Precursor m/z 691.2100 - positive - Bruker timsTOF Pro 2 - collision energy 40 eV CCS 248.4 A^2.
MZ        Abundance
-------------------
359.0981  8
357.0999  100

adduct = [2M+Na]+
formula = C15H18N4O3S
